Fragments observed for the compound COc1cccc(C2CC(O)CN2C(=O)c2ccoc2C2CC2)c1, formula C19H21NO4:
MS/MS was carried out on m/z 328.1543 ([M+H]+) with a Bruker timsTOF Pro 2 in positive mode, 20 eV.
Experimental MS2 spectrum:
big peaks (> 30 %): 135.0445	328.1550
mid-size peaks (5–30 %): 107.0495	137.0602	152.0708	159.0810	194.0820	220.0975
small peaks (≤ 5 %): 202.0872	243.1026	310.1447
